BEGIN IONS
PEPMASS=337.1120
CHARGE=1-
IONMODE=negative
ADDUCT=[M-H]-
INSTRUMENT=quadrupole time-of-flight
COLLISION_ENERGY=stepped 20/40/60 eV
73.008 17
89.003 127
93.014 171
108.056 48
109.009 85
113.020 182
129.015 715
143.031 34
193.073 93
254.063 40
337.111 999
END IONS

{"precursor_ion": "C15H15F2N4O3-", "formula": "C15H16F2N4O3", "smiles": "COc1c(F)ccc(F)c1C(=O)NCC1CCC(c2ncn[nH]2)O1"}
